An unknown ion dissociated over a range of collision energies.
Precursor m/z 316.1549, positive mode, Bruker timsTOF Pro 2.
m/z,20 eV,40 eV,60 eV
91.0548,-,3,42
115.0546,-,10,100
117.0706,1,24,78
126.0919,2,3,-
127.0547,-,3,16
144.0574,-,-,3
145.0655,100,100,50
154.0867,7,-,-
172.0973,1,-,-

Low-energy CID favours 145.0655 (C10H9O+), whereas high-energy CID favours 115.0546 (C9H7+).
Question: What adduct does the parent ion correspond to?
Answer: [M+H]+
Question: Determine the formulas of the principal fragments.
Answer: 145.0655 C10H9O+; 127.0547 C10H7+; 117.0706 C9H9+; 115.0546 C9H7+; 91.0548 C7H7+
Question: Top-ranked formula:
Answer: C18H21NO4
Question: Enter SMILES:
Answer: CC(NC(=O)CC1(C(=O)O)CCCC1)c1cc2ccccc2o1
